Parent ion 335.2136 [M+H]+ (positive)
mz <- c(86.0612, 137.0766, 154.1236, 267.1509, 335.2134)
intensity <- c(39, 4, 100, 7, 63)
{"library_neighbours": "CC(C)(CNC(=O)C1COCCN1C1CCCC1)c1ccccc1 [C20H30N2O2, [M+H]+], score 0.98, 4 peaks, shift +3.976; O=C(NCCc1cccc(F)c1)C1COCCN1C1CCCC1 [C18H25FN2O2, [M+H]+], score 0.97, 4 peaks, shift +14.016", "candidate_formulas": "C12H27FN8S (-0.1 ppm), C19H27FN2O2 (+2.0 ppm), C17H35O2PS (-9.6 ppm); 20 CHNOPSFCl formulas within 10 ppm", "formula": "C19H27FN2O2", "fragments": "267.1509 C14H20FN2O2+; 154.1236 C9H16NO+; 86.0612 C4H8NO+", "rdbe": "7", "groups": "amide; tertiary amine; benzene ring; morpholine; aryl fluoride", "smiles": "Cc1cc(F)ccc1CCNC(=O)C1COCCN1C1CCCC1", "instrument": "Bruker timsTOF Pro 2", "collision_energy": "stepped 20/40/60 eV", "ccs": "176.7"}
